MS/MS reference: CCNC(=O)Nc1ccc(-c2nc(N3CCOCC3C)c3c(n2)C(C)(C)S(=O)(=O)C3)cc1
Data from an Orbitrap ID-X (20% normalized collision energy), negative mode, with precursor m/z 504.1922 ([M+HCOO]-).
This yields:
323.186 77
387.148 71 C19H23N4O3S-
394.223 140
458.185 999 C22H28N5O4S-
